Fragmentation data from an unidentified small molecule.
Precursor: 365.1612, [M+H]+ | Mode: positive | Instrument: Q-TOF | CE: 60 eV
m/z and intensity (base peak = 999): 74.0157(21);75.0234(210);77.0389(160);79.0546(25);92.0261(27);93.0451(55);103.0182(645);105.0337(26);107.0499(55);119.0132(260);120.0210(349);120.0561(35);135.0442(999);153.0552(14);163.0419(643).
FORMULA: C20H20N4O3
SMILES: COC(=O)c1ccc(C(=O)N2CCC(c3nnc4ccccn34)CC2)cc1
